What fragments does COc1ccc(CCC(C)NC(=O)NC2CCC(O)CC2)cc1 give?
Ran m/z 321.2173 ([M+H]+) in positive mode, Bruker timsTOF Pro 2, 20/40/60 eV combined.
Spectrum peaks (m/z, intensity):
strong [> 30 %]:
121.0651 [C8H9O+] 180.1390 [C11H18NO+]
medium [5–30 %]:
81.0699 [C6H9+] 116.1073 [C6H14NO+] 163.1123 [C11H15O+] 321.2174 [C18H29N2O3+]
weak [≤ 5 %]:
77.0385 [C6H5+] 78.0462 [C6H6+] 79.0538 [C6H7+] 91.0544 [C7H7+]
CCS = 177.5
